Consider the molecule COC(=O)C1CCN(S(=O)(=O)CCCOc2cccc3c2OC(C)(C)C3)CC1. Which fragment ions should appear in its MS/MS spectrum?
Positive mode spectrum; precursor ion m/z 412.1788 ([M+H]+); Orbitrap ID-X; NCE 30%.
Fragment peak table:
over 30%: 248.0949 [C10H18NO4S+]. 5 to 30%: 163.0752 [C10H11O2+] 177.0909 [C11H13O2+] 178.0532 [C6H12NO3S+] 205.1222 [C13H17O2+]. up to 5%: 135.0439 [C8H7O2+] 144.1017 [C7H14NO2+] 188.0738 [C8H14NO2S+] 269.0842 [C13H17O4S+].
